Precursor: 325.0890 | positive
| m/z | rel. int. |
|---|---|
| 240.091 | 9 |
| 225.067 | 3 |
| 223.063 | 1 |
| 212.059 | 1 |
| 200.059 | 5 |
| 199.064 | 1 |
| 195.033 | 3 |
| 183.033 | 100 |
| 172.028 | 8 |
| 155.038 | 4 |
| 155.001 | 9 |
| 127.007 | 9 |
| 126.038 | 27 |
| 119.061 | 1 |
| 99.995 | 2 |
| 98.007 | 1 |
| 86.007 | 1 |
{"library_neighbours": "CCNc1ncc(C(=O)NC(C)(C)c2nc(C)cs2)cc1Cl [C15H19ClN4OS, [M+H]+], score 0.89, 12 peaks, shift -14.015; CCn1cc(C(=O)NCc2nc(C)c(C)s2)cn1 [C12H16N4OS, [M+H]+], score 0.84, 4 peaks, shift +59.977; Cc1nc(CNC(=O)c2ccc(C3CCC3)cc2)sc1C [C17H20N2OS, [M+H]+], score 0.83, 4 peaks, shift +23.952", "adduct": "[M+H]+", "neutral_mass": "324.0812", "candidate_formulas": "C14H17ClN4OS (+1.7 ppm), C10H7F3N10 (+3.1 ppm), C10H15F2N4O4P (+5.6 ppm), C11H20F4O2S2 (-7.3 ppm), C13H18F2O5S (-8.0 ppm); 80 CHNOPSFCl formulas within 10 ppm", "formula": "C14H17ClN4OS", "fragments": "240.091 C11H15ClN3O+; 200.059 C8H11ClN3O+; 183.033 C8H8ClN2O+; 172.028 C6H7ClN3O+; 155.001 C6H4ClN2O+; 127.007 C5H4ClN2+; 126.038 C6H8NS+", "rdbe": "8", "smiles": "CCNc1ncc(C(=O)NC(C)(C)c2nccs2)cc1Cl", "instrument": "Bruker timsTOF Pro 2", "collision_energy": "40 eV", "ccs": "179.0"}
